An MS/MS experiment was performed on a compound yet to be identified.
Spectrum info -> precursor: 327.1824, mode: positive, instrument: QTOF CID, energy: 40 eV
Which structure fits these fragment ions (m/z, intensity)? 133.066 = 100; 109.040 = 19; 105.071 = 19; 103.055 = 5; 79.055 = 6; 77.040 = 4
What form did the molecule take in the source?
[M+NH4]+
Determine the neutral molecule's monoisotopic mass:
309.1477
Formula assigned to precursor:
C18H23N4O2+
Determine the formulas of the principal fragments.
133.066 C9H9O+; 105.071 C8H9+; 79.055 C6H7+
What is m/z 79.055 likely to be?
C6H7+
Loss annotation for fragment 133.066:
C9H14N4O
List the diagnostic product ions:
77.040 = phenyl
Based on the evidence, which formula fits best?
C18H19N3O2
Ring/double-bond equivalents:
11
Structural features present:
amide, nitrile, benzene ring, morpholine
Give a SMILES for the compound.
Cc1ccn(C)c1C(=O)N1CCOC(c2cccc(C#N)c2)C1
Q: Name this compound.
3-[4-(1,3-dimethyl-1H-pyrrole-2-carbonyl)morpholin-2-yl]benzonitrile
